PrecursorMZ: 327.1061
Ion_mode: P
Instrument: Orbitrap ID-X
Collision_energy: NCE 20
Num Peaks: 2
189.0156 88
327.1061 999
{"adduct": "[M+H]+", "formula": "C14H13F3N4O2", "smiles": "Cc1nnc2n1CCN(C(=O)c1ccc(OC(F)(F)F)cc1)C2", "name": "3-METHYL-7-[4-(TRIFLUOROMETHOXY)BENZOYL]-5H,6H,7H,8H-[1,2,4]TRIAZOLO[4,3-A]PYRAZINE"}
